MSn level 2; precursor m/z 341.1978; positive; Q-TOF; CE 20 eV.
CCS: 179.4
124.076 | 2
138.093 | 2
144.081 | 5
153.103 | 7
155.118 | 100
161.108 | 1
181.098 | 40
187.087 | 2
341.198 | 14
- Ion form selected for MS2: [M+H]+
- Formulas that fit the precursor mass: C16H25FN4O3 (-1.6 ppm), C19H24N4O2 (+1.8 ppm), C18H29ClN2O2 (-3.6 ppm), C12H29FN6S2 (+7.7 ppm); 37 CHNOPSFCl formulas within 10 ppm
- MolecularFormula: C19H24N4O2
- Annotated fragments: 181.098 C9H13N2O2+; 155.118 C8H15N2O+; 153.103 C8H13N2O+; 144.081 C10H10N+
- functional_groups: lactam, urea, benzene ring, indole, piperidine
- Assigned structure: CN1CC2C(CCCN2C(=O)NCCc2cccc3[nH]ccc23)C1=O
